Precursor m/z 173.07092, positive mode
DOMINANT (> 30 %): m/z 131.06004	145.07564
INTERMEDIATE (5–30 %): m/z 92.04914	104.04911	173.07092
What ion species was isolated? [M+H-H2O]+. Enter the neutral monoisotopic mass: 190.0742. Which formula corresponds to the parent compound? C10H10N2O2. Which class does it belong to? Organoheterocyclic compounds / Benzimidazoles. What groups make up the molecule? carboxylic acid, benzene ring, imidazole. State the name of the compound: Procodazole. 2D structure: O=C(O)CCc1nc2ccccc2[nH]1. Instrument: Orbitrap ID-X. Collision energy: 45% (normalized).
